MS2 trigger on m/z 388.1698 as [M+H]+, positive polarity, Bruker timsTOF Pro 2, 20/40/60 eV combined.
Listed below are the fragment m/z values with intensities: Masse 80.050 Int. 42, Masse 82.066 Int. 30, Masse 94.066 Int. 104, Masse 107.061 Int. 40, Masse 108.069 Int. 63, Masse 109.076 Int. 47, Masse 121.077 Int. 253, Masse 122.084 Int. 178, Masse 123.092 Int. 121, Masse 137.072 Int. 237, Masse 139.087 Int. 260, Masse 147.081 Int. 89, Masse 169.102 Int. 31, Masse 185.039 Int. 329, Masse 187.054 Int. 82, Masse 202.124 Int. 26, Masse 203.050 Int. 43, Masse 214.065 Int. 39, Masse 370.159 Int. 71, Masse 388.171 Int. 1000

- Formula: C20H25N3O3S
- Proposed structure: CN(C)c1ccc(S(=O)(=O)N2CCC3(CC2)OCCc2ccccc23)cn1
